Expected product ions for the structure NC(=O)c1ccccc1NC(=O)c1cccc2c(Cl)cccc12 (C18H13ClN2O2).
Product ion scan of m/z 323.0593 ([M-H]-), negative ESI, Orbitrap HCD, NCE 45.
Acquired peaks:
41.998 33 CNO-
92.050 10 C6H6N-
143.025 6 C8H3N2O-
161.016 14 C10H6Cl-
161.035 52 C8H5N2O2-
305.049 100 C18H10ClN2O-
